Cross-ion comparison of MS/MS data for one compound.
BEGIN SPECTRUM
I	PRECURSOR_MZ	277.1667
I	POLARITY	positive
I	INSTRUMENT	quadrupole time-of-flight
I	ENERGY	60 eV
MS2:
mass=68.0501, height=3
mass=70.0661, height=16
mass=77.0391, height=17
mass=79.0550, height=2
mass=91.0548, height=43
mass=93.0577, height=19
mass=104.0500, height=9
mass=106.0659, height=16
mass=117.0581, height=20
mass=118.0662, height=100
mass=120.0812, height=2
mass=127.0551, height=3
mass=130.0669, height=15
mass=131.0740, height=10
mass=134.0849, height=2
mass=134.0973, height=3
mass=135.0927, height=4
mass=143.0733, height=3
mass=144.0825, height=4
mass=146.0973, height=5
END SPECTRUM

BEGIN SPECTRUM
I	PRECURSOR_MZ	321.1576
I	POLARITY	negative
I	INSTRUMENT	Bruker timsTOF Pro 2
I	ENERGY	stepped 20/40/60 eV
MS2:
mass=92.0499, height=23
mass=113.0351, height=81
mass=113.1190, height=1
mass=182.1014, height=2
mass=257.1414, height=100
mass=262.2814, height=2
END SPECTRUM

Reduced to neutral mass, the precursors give 276.1594 from 277.1667 as [M+H]+; 276.1594 from 321.1576 as [M+HCOO]-.
- Empirical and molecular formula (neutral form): C14H20N4O2
- Main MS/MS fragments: from the [M+H]+ precursor, 118.0662 C8H8N+; 117.0581 C8H7N+; 93.0577 C6H7N+; 91.0548 C7H7+; 77.0391 C6H5+
- Structure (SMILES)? CC(NC(N)=O)C(=O)N1CCC(Nc2ccccc2)C1
